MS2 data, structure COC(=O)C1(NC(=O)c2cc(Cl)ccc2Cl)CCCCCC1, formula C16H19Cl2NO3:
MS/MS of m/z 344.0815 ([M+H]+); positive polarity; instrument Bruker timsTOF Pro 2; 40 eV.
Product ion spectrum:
strong (>30%): 172.9562
medium (5-30%): 95.0861 144.9617
weak (<5%): 189.9830
Collision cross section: 174.3
